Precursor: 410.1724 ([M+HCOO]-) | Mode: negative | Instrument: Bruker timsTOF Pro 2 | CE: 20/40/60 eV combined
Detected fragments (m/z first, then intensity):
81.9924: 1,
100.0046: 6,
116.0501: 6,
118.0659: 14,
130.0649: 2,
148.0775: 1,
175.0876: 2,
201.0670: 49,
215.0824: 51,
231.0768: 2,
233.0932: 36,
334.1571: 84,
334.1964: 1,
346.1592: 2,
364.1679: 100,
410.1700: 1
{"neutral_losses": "CH2O2 (formic acid from the adduct) to 364.1679", "formula": "C21H23N3O3", "groups": "amide, alcohol, urea, benzene ring", "smiles": "O=C(NCC(=O)N1CC(CO)c2ccccc21)N1CCc2ccccc2C1"}
